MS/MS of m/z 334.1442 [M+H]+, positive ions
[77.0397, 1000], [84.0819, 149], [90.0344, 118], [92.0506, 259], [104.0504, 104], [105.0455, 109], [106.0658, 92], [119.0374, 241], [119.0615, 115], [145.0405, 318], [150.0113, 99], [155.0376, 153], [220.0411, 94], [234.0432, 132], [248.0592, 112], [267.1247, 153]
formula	C16H20ClN5O
rdbe	9
groups	primary amine, tertiary amine, benzene ring, piperazine, aryl chloride
smiles	NCCN1CCN(c2cnn(-c3ccccc3)c(=O)c2Cl)CC1
instrument	Bruker timsTOF Pro 2
collision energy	60 eV
